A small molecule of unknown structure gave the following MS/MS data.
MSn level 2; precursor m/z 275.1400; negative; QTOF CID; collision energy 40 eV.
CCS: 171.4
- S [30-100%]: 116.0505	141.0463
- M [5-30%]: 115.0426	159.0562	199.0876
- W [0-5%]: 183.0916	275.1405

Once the [M-H]- adduct is accounted for, M = 275.1400 + 1.0073 = 276.1473 Da.
Against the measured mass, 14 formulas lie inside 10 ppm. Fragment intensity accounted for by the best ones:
C15H20N2O3 -0.4 ppm, 100%
C9H21N6O2P +3.3 ppm, 23%
C8H17FN8O2 +5.2 ppm, 53%
C11H16N8O +9.3 ppm, 99%
C13H17FN6 -9.4 ppm, 100%
Tie-break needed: C15H20N2O3 = C13H17FN6 on fragment coverage. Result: C15H20N2O3 (-0.4 ppm, RDBE 7).
Subformula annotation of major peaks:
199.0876 C12H11N2O-, loss of C3H8O2
159.0562 C9H7N2O-, loss of C6H12O2
141.0463 C9H5N2-, loss of C6H14O3
116.0505 C8H6N-, loss of C7H13NO3
115.0426 C8H5N-, loss of C7H14NO3
Substructures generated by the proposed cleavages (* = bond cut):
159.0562 *NC(=O)c1ccc2[nH]ccc2c1
116.0505 *c1ccc2[nH]ccc2c1
115.0426 *c1ccc2[nH]ccc2c1
Everything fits COCC(C)(CCO)NC(=O)c1ccc2[nH]ccc2c1, a C15H20N2O3 molecule.
